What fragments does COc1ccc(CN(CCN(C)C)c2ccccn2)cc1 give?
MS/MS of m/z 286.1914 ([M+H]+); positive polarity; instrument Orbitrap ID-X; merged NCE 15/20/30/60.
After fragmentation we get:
78.0460	22 [C6H6+]
91.0538	67 [C7H7+]
95.0487	50 [C6H7O+]
121.0644	999 [C8H9O+]
241.1334	466 [C15H17N2O+]
286.1915	152 [C17H24N3O+]
